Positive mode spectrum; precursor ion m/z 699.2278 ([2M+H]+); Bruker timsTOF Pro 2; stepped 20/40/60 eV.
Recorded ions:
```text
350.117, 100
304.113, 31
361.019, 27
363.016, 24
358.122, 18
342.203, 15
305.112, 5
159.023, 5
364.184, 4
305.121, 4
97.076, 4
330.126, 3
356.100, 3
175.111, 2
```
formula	C16H19N3O4S
smiles	c1(C)cccc2c1CCN(S(=O)(=O)c1cnn(C)c1C)C2C(=O)O
name	2-[(1,5-dimethyl-1H-pyrazol-4-yl)sulfonyl]-5-methyl-1,2,3,4-tetrahydroisoquinoline-1-carboxylic acid
